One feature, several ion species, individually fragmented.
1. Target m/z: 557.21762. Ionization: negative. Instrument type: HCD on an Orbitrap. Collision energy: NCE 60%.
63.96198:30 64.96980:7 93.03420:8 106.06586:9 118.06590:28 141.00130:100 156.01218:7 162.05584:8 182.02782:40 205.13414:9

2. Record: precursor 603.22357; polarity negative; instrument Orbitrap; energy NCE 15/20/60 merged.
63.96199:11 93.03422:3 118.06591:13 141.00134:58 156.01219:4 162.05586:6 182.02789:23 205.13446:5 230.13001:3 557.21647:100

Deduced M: 558.2249 from 557.21762 as [M-H]-, 558.2254 from 603.22357 as [M+HCOO]-.
Formula: C26H34N6O6S
Fragments: from the [M-H]- precursor, 182.02782 C8H8NO2S-; 141.00130 C6H5O2S-; 118.06590 C8H8N-; 106.06586 C7H8N-; 63.96198 O2S-
Smiles: NC(N)=NCCCCC(=O)Nc1ccc(CC(NC(=O)C2CCCN2S(=O)(=O)c2ccccc2)C(=O)O)cc1
